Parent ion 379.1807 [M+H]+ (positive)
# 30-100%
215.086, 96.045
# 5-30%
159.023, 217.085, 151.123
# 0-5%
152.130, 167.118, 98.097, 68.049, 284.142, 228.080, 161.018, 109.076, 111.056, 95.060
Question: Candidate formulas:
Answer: C18H26N4O3S (+2.3 ppm), C11H29ClFN6O3P (+6.1 ppm), C13H30ClF2N4O2P (-7.6 ppm), C18H29F2O4P (-9.9 ppm); 80 CHNOPSFCl formulas within 10 ppm
Question: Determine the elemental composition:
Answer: C18H26N4O3S
Question: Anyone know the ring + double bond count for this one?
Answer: 8
Question: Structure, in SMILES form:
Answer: Cc1nn(CC(C)C)c(C)c1S(=O)(=O)N1CCC(Oc2cccnc2)C1
Question: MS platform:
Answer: Bruker timsTOF Pro 2
Question: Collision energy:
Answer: 40 eV
Question: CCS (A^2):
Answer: 192.6
